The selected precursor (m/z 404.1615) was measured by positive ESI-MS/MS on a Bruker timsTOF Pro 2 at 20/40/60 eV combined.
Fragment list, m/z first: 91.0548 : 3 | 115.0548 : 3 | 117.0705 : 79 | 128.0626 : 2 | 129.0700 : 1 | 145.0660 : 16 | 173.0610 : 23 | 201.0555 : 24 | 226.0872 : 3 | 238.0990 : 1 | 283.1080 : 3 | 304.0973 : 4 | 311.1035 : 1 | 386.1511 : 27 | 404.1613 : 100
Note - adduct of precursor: [M+H]+. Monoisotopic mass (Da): 403.1532. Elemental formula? C23H21N3O4. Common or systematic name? N-(1,5-dimethyl-3-oxo-2-phenyl-2,3-dihydro-1H-pyrazol-4-yl)-5,7-dimethyl-4-oxo-4H-chromene-2-carboxamide. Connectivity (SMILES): Cc1cc(C)c2c(=O)cc(C(=O)Nc3c(C)n(C)n(-c4ccccc4)c3=O)oc2c1.
